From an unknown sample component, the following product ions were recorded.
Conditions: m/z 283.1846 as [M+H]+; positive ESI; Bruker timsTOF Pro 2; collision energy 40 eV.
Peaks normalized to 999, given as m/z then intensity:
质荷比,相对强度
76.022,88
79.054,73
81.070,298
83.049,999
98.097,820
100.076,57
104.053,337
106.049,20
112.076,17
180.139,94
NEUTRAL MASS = 282.1766
PRECURSOR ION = C15H27N2OS+
FRAGMENTS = 180.139 C11H18NO+; 104.053 C4H10NS+; 100.076 C5H10NO+; 98.097 C6H12N+; 83.049 C5H7O+; 81.070 C6H9+; 79.054 C6H7+; 76.022 C2H6NS+
FORMULA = C15H26N2OS
SMILES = CC1CC1C(=O)NCC1(N2CCSCC2)CCCC1
